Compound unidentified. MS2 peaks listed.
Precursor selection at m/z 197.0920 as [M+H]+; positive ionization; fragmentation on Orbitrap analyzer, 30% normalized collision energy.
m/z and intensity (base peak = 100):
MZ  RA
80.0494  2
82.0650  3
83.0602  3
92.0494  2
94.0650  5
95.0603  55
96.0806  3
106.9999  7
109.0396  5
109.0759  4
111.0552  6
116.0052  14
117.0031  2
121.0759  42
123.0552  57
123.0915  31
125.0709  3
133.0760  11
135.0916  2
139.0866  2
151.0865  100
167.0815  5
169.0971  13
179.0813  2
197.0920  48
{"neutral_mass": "196.0848", "precursor_ion": "C9H13N2O3+", "fragments": "151.0865 C8H11N2O+; 123.0915 C7H11N2+; 123.0552 C6H7N2O+; 121.0759 C7H9N2+; 95.0603 C5H7N2+", "neutral_losses": "CH2O2 (formic acid (or H2O + CO)) to 151.0865", "formula": "C9H12N2O3", "rdbe": "5", "groups": "carboxylic acid, pyrazole", "smiles": "Cn1cc(C2CCOC2C(=O)O)cn1"}
